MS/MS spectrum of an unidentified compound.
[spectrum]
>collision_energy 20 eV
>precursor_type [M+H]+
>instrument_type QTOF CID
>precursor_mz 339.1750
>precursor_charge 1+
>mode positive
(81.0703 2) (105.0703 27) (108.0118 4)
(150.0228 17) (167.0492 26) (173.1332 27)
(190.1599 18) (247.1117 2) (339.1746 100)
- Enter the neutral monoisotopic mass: 338.1664
- Precursor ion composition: C17H27N2O3S+
- Write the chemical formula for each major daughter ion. 190.1599 C13H20N+, 173.1332 C13H17+, 150.0228 C4H8NO3S+, 108.0118 C2H6NO2S+, 105.0703 C8H9+
- Formula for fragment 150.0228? C4H8NO3S+
- Which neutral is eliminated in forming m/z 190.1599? C4H7NO3S
- Suggest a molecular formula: C17H26N2O3S
- Double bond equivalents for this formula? 6
- Detected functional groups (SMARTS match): amide, sulfonamide, benzene ring
- Write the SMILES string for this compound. C(CC(=O)NCC1(c2cccc(C)c2)CCCC1)NS(C)(=O)=O
- What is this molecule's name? 3-methanesulfonamido-N-{[1-(3-methylphenyl)cyclopentyl]methyl}propanamide
